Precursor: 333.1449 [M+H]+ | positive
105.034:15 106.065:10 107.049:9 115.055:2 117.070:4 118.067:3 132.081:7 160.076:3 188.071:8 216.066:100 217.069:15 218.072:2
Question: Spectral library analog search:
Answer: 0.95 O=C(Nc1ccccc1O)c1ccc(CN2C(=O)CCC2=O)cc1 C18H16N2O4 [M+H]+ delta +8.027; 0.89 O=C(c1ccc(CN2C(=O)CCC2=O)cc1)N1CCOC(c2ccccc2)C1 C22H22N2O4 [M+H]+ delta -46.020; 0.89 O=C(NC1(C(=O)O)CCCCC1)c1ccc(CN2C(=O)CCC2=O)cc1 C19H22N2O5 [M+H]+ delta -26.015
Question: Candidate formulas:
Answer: C23H18F2 (-0.1 ppm), C17H20N2O5 (+1.2 ppm), C9H24N4O7S (+3.2 ppm), C12H21ClF4N4 (-4.4 ppm), C10H25N2O8P (+8.3 ppm); 62 CHNOPSFCl formulas within 10 ppm
Question: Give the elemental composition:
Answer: C17H20N2O5
Question: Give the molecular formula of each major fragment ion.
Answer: 216.066 C12H10NO3+; 106.065 C7H8N+; 105.034 C7H5O+
Question: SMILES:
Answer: C(C)(NC(=O)c1ccc(CN2C(=O)CCC2=O)cc1)C(=O)OCC
Question: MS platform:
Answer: Bruker timsTOF Pro 2
Question: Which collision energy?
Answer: 40 eV
Question: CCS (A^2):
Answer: 185.7
